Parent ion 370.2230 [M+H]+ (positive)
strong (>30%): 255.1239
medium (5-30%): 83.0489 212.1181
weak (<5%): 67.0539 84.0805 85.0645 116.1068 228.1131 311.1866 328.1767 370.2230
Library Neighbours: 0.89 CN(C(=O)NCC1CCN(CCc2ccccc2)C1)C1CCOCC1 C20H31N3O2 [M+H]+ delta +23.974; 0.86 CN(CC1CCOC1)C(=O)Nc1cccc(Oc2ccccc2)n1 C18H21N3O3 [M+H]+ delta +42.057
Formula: C20H27N5O2
Precursor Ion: C20H28N5O2+
Fragments: 255.1239 C14H15N4O+; 212.1181 C13H14N3+; 83.0489 C5H7O+
Smiles: CN(C(=O)N1CCC(c2nc(-c3ccccc3)n[nH]2)CC1)C1CCOCC1
Instrument: Orbitrap ID-X
Collision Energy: 30% (normalized)
